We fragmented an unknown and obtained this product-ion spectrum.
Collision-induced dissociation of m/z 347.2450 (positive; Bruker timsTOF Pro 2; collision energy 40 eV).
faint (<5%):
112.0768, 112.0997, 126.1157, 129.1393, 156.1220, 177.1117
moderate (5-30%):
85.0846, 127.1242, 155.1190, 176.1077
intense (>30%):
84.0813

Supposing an [M+H]+ ion, M works out to 347.2450 - 1.0073 = 346.2377 Da.
Mass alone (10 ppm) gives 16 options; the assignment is C19H30N4O2, error +2.4 ppm, RDBE 7.
Top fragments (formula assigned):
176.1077 C11H14NO+, loss of C8H17N3O
155.1190 C8H15N2O+, loss of C11H16N2O
127.1242 C7H15N2+, loss of C12H16N2O2
112.0768 C6H10NO+, loss of C13H21N3O
84.0813 C5H10N+, loss of C14H21N3O2; tetrahydropyridinium (piperidine type)
The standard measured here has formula C19H30N4O2 and structure CC(C)C(=O)Nc1cccc(CNC(=O)N2CCCC(N(C)C)C2)c1.
No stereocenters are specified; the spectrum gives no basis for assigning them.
